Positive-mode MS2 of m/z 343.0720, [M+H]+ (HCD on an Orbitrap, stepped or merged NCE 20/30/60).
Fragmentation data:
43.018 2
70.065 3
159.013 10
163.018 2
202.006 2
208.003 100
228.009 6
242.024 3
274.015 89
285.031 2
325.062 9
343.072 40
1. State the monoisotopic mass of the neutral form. 342.0650
2. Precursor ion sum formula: C15H14F3N2O2S+
3. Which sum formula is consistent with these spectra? C15H13F3N2O2S
4. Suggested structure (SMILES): CC1(O)CN(C(=O)c2nc(-c3cccc(C(F)(F)F)c3)cs2)C1
